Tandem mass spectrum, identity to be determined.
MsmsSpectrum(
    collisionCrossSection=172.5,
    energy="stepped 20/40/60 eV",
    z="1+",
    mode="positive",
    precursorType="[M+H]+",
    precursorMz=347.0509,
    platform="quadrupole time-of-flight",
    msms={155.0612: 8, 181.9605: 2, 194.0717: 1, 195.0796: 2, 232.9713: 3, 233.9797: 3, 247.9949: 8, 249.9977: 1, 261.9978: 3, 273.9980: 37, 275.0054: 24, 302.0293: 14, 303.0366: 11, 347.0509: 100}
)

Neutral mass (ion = [M+H]+): 347.0509 - 1.0073 = 346.0436 Da.
The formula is C15H15BrN4O (+2.0 ppm, RDBE 10).
Going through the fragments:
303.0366 C14H14BrN3+, loss of CH2NO
302.0293 C14H13BrN3+, loss of formamide (or NH3 + CO) (CH3NO)
273.9980 C12H9BrN3+, loss of C3H7NO
233.9797 C10H7BrN2+, loss of C5H9N2O
155.0612 C10H7N2+, loss of C5H9BrN2O
These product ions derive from NC(=O)C1CCCN1c1ccnc(-c2ccc(Br)cc2)n1, molecular formula C15H15BrN4O.
